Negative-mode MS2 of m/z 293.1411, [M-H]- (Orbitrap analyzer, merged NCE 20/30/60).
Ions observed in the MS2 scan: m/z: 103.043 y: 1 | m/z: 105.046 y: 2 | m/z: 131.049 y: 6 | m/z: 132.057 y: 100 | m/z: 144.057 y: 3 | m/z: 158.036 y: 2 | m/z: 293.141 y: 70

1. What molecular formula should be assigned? C17H18N4O
2. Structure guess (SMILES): CC(CNC(=O)Nc1ccc2[nH]ncc2c1)c1ccccc1
